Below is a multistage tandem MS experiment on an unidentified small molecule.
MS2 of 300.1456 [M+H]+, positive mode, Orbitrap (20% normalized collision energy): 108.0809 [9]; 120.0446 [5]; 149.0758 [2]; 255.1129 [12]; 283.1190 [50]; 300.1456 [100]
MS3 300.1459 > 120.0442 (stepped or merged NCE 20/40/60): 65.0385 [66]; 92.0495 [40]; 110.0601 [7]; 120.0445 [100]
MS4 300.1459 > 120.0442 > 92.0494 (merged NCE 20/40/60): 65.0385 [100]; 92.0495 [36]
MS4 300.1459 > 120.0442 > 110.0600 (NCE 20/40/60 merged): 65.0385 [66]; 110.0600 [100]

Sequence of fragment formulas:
C15H18N5O2+ -(C8H12N4O)-> C7H6NO+ -(CO)-> C6H6N+
- Which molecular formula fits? C15H17N5O2
- What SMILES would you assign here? Cn1nnc2c1CC(C(=O)Nc1ccc(C(N)=O)cc1)CC2
- Name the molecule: N-(4-carbamoylphenyl)-1-methyl-4,5,6,7-tetrahydro-1H-1,2,3-benzotriazole-6-carboxamide
